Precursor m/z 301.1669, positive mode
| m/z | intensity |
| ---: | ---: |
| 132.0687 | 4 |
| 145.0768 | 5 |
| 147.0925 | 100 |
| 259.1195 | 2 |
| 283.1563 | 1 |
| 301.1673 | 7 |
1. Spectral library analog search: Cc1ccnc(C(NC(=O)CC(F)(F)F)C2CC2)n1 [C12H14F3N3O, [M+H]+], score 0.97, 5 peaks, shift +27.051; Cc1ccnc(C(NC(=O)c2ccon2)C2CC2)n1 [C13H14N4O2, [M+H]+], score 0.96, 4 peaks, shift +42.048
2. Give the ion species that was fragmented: [M+H]+
3. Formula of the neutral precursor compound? C16H20N4O2
4. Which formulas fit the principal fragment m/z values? 147.0925 C9H11N2+, 145.0768 C9H9N2+, 132.0687 C8H8N2+
5. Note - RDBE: 9
6. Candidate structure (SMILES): Cc1ccnc(C(NC(=O)c2cc(C(C)C)on2)C2CC2)n1
7. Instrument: Bruker timsTOF Pro 2
8. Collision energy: 20 eV
9. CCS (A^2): 176.7
